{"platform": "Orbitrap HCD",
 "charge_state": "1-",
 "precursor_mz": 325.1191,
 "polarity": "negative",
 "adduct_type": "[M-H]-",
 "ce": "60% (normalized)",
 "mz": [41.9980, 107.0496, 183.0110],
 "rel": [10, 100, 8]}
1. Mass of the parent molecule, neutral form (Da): 326.1267
2. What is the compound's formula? C18H18N2O4
3. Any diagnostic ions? 41.9980 = cyanate
4. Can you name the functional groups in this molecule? amide; lactam; benzene ring
5. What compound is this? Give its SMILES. c1ccc(OCC(=O)Nc2ccc3c(c2)C(=O)NCCO3)cc1C
